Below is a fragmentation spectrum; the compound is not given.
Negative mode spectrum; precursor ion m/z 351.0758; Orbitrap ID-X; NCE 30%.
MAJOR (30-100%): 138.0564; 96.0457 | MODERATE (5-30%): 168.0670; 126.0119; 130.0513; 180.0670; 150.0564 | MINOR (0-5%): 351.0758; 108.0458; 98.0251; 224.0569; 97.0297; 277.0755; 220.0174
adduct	[M-H]-
formula	C16H17ClN2O5
smiles	O=C(NC1(C(=O)O)CCOC1)C1CC(=O)N(c2ccccc2Cl)C1
